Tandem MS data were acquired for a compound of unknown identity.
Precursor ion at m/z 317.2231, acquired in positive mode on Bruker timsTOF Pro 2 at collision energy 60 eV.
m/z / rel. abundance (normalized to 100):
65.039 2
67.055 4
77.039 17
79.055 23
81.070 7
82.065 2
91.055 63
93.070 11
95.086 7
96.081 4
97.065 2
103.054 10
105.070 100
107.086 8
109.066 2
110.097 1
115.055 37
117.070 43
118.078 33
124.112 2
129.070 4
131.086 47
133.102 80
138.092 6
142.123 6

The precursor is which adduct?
[M+H]+
Give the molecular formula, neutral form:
C19H28N2O2
Predicted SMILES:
Cc1ccc(C)c(C(C)NC(=O)N2CCC3(CCOCC3)C2)c1
